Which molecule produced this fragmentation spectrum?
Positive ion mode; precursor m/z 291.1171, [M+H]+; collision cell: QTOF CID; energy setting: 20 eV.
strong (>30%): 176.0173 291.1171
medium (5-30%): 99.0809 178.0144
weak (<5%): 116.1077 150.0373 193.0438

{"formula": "C15H18N2O2S", "smiles": "CC(NC(=O)c1sccc1-n1cccc1)C1CCCO1"}
